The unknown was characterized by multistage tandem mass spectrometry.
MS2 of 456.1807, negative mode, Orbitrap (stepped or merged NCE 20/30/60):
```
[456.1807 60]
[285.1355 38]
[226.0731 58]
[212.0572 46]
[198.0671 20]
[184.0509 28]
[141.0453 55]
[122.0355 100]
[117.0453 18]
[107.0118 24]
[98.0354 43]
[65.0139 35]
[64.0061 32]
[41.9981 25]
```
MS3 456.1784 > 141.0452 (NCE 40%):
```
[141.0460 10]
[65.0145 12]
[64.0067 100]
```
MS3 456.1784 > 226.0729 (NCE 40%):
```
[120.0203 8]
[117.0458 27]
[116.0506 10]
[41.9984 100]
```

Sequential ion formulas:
C24H22N7O3- -(C15H17N5O3)-> C9H5N2-
C24H22N7O3- -(C13H14N2O2)-> C11H8N5O-
Q: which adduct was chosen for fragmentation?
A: [M-H]-
Q: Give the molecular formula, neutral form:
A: C24H23N7O3
Q: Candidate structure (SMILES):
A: O=C(Cn1cnc2c(nnn2-c2ccccc2)c1=O)NCc1ccccc1CN1CCCC1=O
